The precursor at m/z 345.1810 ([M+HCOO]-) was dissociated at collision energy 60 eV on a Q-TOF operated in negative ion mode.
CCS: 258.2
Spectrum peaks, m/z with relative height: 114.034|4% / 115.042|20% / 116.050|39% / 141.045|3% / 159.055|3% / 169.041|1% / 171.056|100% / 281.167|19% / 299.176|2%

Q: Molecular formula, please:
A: C18H24N2O2
Q: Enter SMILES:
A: O=C(NCC1(CCO)CCCCC1)c1ccc2cc[nH]c2c1
